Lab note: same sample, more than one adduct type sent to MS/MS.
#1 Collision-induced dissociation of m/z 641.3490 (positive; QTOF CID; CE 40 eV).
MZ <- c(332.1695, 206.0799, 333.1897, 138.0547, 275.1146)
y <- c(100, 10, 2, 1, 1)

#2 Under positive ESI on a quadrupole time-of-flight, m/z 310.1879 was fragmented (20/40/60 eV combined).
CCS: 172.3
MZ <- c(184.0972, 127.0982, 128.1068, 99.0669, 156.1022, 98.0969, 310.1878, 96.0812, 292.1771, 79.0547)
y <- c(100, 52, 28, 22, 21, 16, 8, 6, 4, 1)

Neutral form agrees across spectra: 309.1799 from 641.3490 as [2M+Na]+; 309.1806 from 310.1879 as [M+H]+.
{"formula": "C14H23N5O3", "fragments": "from the [M+H]+ precursor, 184.0972 C9H14NO3+; 156.1022 C8H14NO2+; 128.1068 C7H14NO+; 127.0982 C5H11N4+; 99.0669 C3H7N4+", "smiles": "CCn1nc(C)nc1NC(=O)CN1CCCCC(OC)C1=O"}
